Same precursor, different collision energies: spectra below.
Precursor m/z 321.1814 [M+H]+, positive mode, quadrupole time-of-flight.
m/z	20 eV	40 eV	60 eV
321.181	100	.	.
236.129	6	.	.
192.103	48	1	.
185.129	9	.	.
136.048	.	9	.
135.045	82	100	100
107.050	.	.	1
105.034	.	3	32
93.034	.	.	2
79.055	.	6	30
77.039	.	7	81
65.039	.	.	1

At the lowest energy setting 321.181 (C17H25N2O4+) is the base peak; at the highest, 135.045 (C8H7O2+) is.
FRAGMENTS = 192.103 C11H14NO2+; 135.045 C8H7O2+; 105.034 C7H5O+; 79.055 C6H7+; 77.039 C6H5+
FORMULA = C17H24N2O4
NAME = 2-{[(1,3-dioxaindan-4-yl)methyl](ethyl)amino}-N-[(oxolan-2-yl)methyl]acetamide
SMILES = CCN(CC(=O)NCC1CCCO1)Cc1cccc2c1OCO2
